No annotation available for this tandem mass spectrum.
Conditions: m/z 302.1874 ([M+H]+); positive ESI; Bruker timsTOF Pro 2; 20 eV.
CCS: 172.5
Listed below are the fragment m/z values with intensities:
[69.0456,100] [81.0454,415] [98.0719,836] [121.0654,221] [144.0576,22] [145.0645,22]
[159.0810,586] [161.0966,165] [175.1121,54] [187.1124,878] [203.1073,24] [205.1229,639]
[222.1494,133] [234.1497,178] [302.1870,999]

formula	C17H23N3O2
smiles	c1(CNCC2(c3ccc(OC)cc3)CCOCC2)ncc[nH]1
